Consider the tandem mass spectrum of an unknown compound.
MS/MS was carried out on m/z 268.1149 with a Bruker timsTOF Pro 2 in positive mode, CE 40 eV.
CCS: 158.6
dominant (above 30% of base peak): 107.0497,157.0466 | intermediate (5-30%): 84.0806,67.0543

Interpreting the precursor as [M+H-CH3OH]+ gives M = 268.1149 + 31.0189, i.e. 299.1338 Da.
Searched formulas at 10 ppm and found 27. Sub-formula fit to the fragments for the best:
C8H19F2N7OS -0.5 ppm, 100%
C10H17N7O4 -1.2 ppm, 100%
C15H19F2NO3 +1.8 ppm, 100%
C18H18FNO2 +5.6 ppm, 100%
C8H16F3N7O2 +7.0 ppm, 100%
Candidates C15H19F2NO3 and C10H17N7O4 explain the spectrum equally; C15H19F2NO3 is correct (+1.8 ppm, RDBE 6).
Fragment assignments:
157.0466 C8H7F2O+, loss of C6H9NO
107.0497 C7H7O+, loss of C7H9F2NO; hydroxybenzyl
84.0806 C5H10N+, loss of C9H6F2O2
67.0543 C5H7+, loss of C9H9F2NO2
We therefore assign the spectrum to COCC1CCC1NC(=O)Cc1ccc(OC(F)F)cc1, a compound of formula C15H19F2NO3.
